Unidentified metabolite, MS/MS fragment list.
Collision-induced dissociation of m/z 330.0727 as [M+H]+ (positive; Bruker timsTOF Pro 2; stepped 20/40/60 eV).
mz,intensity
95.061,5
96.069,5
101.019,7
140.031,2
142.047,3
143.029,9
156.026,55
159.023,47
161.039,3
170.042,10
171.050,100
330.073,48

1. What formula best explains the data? C13H13F2N3O3S
2. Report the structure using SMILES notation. Cc1nc(S(=O)(=O)N2CCOc3c(F)ccc(F)c32)cn1C
